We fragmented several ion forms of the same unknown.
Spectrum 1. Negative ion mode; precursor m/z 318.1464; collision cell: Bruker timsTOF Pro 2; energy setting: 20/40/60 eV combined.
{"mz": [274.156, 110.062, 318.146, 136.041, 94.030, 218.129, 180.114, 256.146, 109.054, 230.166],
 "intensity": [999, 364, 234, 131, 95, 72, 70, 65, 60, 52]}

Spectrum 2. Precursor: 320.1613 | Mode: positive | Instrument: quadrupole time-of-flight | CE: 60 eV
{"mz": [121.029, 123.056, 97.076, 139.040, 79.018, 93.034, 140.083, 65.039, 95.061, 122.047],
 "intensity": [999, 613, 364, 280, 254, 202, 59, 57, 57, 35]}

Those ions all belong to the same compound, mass 319.1537 from 318.1464 as [M-H]-; 319.1540 from 320.1613 as [M+H]+.
So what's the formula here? C16H21N3O4
Fragment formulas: from the [M-H]- precursor, 274.156 C15H20N3O2-; 218.129 C12H16N3O-; 136.041 C7H6NO2-; 110.062 C6H8NO-; 94.030 C5H4NO-
Structure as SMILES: CCCn1nc(C)c(C(=O)NCc2cc(C(=O)O)c(C)o2)c1C
Name: 5-{[(3,5-dimethyl-1-propyl-1H-pyrazol-4-yl)formamido]methyl}-2-methylfuran-3-carboxylic acid
